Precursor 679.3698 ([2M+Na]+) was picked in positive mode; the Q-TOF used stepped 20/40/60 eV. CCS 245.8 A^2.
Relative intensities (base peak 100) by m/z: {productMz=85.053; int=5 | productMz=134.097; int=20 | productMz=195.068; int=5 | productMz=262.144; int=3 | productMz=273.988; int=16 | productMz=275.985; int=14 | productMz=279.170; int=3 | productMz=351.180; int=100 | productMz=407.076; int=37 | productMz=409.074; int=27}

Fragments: 351.180 C18H24N4NaO2+, 195.068 C11H7N4+, 134.097 C9H12N+
Formula: C18H24N4O2
Groups: amide, aniline nitrogen, nitrile, benzene ring, piperidine
Smiles: CC(C)C(=O)NC1CCCN(C(=O)CNc2ccc(C#N)cc2)C1
